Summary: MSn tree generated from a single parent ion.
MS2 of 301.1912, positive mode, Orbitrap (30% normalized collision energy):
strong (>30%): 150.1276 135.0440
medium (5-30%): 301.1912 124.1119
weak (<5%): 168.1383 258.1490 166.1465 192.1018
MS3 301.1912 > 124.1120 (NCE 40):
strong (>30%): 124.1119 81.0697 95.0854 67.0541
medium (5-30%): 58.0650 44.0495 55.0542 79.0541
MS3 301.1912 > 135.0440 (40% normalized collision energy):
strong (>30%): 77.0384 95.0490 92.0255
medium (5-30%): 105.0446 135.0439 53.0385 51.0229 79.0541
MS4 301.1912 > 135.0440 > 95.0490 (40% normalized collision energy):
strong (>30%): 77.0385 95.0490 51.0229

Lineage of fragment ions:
C18H25N2O2+ -(C10H11NO2)-> C8H14N+
C18H25N2O2+ -(C10H18N2)-> C8H7O2+ -(C2O)-> C6H7O+
1. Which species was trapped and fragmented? [M+H]+
2. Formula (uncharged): C18H24N2O2
3. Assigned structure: C1CC2CN(C3CN(C(=O)c4ccccc4OC)C3)CC2C1
